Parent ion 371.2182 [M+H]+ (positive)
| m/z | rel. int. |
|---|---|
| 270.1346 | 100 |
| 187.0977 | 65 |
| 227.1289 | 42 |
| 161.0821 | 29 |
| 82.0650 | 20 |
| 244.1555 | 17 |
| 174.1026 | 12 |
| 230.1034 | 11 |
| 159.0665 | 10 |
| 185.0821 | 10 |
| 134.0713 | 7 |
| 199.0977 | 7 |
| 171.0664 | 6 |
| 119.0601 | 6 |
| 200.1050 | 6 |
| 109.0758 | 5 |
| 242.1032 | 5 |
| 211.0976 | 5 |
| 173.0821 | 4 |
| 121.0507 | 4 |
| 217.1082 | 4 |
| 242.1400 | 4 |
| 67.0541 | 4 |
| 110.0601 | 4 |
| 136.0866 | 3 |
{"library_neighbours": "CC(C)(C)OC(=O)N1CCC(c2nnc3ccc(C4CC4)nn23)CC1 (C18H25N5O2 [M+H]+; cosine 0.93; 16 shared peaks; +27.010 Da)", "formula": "C19H26N6O2", "fragments": "270.1346 C14H16N5O+, 227.1289 C13H15N4+, 187.0977 C10H11N4+", "smiles": "O=C(NC1CCOCC1)N1CCC(c2nnc3ccc(C4CC4)nn23)CC1", "instrument": "Orbitrap ID-X", "collision_energy": "NCE 60"}
